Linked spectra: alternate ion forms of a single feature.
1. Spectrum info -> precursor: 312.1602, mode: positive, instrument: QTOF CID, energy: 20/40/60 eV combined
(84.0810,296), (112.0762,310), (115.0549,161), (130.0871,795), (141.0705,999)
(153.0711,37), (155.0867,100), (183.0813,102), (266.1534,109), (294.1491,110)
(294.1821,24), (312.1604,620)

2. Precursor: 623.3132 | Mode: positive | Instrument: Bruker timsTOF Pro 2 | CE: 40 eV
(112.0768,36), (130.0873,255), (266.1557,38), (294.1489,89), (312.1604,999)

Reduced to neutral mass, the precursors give 311.1529 from 312.1602 as [M+H]+; 311.1530 from 623.3132 as [2M+H]+.
{"formula": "C19H21NO3", "fragments": "from the [M+H]+ precursor, 294.1491 C19H20NO2+; 141.0705 C11H9+; 130.0871 C6H12NO2+; 112.0762 C6H10NO+; 84.0810 C5H10N+", "smiles": "O=C(O)C1CCCN(C(=O)CCc2ccc3ccccc3c2)C1"}
